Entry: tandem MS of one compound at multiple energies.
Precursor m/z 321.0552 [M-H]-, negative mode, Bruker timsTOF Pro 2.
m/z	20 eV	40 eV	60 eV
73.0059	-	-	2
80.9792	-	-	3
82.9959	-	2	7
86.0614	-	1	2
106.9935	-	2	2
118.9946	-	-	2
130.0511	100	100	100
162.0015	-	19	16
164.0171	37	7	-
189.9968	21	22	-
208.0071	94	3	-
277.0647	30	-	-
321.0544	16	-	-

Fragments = 277.0647 C13H13N2O3S-, 189.9968 C9H4NO2S-, 164.0171 C8H6NOS-, 162.0015 C8H4NOS-, 130.0511 C5H8NO3-
Formula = C14H14N2O5S
Smiles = O=C(O)C1COCCN1C(=O)Cc1coc(-c2cccs2)n1
